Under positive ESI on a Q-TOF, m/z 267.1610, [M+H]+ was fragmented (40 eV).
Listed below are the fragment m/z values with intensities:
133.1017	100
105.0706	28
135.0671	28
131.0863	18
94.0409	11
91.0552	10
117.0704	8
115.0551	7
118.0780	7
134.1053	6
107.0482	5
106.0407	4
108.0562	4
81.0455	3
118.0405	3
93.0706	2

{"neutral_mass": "266.1531", "precursor_ion": "C16H19N4+", "fragments": "135.0671 C6H7N4+; 133.1017 C10H13+; 131.0863 C10H11+; 105.0706 C8H9+; 91.0552 C7H7+", "diagnostic_ions": "91.0552 = benzyl/tropylium", "formula": "C16H18N4", "rdbe": "10", "groups": "aniline nitrogen, nitrile, benzene ring", "smiles": "Cc1ccc(C(C)N(C)c2cnc(C#N)cn2)c(C)c1"}
